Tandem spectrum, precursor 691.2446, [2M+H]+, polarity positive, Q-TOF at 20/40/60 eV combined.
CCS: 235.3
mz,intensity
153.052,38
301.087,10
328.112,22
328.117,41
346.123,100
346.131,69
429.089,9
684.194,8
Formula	C19H17F2NO3
